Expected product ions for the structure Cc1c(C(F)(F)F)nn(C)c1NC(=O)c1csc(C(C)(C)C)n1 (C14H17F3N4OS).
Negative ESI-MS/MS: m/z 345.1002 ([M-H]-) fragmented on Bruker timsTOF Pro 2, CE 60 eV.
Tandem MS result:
strong (>30%): 140.054 163.036 178.060
medium (5-30%): 124.022 174.028 195.021 202.060 329.070
